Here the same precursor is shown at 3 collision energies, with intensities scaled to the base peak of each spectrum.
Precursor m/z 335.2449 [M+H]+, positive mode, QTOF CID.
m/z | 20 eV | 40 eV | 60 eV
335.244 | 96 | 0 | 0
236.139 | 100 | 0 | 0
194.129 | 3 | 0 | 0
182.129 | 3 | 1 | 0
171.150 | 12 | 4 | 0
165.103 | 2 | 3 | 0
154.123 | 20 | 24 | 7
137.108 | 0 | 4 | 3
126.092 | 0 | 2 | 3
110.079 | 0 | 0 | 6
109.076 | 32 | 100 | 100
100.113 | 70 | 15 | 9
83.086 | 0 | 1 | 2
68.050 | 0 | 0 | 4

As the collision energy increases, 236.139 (C12H18N3O2+) gives way to 109.076 (C6H9N2+) as the dominant ion.
1. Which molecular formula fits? C18H30N4O2
2. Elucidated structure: Cc1n[nH]c(C)c1CC(C)C(=O)NCCC(=O)N1CCCCC1C
